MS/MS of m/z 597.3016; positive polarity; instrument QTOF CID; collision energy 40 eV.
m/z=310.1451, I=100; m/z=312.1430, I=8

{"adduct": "[2M+Na]+", "formula": "C14H25NO3S", "fragments": "310.1451 C14H25NNaO3S+"}
